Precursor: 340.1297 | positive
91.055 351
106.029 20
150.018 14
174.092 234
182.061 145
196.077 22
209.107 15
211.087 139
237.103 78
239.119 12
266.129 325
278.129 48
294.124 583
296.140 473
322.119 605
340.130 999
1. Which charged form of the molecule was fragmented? [M+H]+
2. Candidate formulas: C18H17N3O4 (+1.5 ppm), C17H20F2NO2P (+7.2 ppm), C15H27ClFNS2 (-9.8 ppm); 61 CHNOPSFCl formulas within 10 ppm
3. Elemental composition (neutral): C18H17N3O4
4. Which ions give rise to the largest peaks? 322.119 C18H16N3O3+, 296.140 C17H18N3O2+, 294.124 C17H16N3O2+, 278.129 C17H16N3O+, 266.129 C16H16N3O+, 174.092 C11H12NO+, 91.055 C7H7+
5. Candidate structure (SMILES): O=C(NC1CCN(Cc2ccccc2)C1=O)c1ccc(C(=O)O)nc1
6. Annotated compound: 5-[(1-benzyl-2-oxopyrrolidin-3-yl)carbamoyl]pyridine-2-carboxylic acid
7. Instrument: Bruker timsTOF Pro 2
8. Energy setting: 20 eV
9. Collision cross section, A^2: 190.1
